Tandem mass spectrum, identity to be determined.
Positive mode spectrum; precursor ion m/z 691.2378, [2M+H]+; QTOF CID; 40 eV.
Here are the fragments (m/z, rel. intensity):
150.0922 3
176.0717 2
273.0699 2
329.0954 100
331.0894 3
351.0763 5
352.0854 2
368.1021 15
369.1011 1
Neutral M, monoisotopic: 345.1147
Proposed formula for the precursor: C34H39N6O6S2+
Which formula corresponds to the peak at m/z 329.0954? C17H17N2O3S+
Which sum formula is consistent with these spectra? C17H19N3O3S
Predicted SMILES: CCC(=O)Nc1cccc(C(=O)Nc2sc(C)c(C)c2C(N)=O)c1
